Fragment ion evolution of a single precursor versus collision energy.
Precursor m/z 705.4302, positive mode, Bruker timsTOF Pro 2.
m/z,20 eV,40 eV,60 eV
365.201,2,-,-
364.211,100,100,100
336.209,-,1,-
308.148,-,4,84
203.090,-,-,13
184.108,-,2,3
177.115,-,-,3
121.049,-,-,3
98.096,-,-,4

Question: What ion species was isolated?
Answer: [2M+Na]+
Question: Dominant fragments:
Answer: 364.211 C19H27N5NaO+; 308.148 C15H19N5NaO+; 203.090 C8H12N4NaO+
Question: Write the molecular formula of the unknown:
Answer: C19H27N5O
Question: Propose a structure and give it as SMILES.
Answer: CC(C)(C)n1ncnc1CNC(=O)NC1CCCc2ccccc2C1
